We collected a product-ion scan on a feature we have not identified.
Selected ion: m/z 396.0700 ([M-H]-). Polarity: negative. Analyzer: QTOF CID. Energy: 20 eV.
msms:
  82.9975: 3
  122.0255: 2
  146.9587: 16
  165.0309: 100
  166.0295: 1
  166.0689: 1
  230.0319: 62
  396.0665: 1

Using [M-H]-, the arithmetic 396.0700 + 1.0073 gives 397.0773 Da for M.
Mass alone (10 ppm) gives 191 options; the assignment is C16H19N3O5S2, error +1.7 ppm, RDBE 9.
Consistent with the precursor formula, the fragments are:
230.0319 C9H12NO2S2-, loss of C7H6N2O3
165.0309 C7H5N2O3-, loss of C9H13NO2S2
146.9587 C4H3O2S2-, loss of C12H15N3O3
This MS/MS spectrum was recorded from C1CCCN(S(=O)(=O)c2ccsc2C(=O)NCc2ccc(C(N)=O)o2)C1, which has the formula C16H19N3O5S2.
